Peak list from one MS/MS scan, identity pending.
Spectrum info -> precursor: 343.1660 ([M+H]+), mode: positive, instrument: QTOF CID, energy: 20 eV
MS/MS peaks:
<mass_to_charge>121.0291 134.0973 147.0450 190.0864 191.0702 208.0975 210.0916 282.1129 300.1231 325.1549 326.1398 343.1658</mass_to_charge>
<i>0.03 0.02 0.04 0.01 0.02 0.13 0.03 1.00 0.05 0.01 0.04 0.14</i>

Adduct [M+H]+ -> M = 343.1660 - 1.0073 = 342.1587 Da
Tolerance 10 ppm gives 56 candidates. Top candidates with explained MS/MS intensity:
C19H22N2O4 +2.2 ppm, 100%
C13H23N6O3P +5.3 ppm, 100%
C12H19FN8O3 +6.7 ppm, 100%
Equal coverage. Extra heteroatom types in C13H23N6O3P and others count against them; C19H22N2O4 stands (+2.2 ppm, RDBE 10).
Given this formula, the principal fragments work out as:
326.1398 C19H20NO4+, loss of ammonia (H3N)
282.1129 C17H16NO3+, loss of C2H7NO
210.0916 C14H12NO+, loss of C5H11NO3
208.0975 C11H14NO3+, loss of C8H9NO
147.0450 C9H7O2+, loss of C10H16N2O2
Substructures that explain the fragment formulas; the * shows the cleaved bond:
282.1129 *C(=O)c1cccc(OC(C)C(=O)Nc2cccc(C)c2)c1
208.0975 *C(C)Oc1cccc(C(=O)NCCO)c1
The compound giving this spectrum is N-(2-hydroxyethyl)-3-{1-[(3-methylphenyl)carbamoyl]ethoxy}benzamide, C19H22N2O4, SMILES Cc1cccc(NC(=O)C(C)Oc2cccc(C(=O)NCCO)c2)c1.
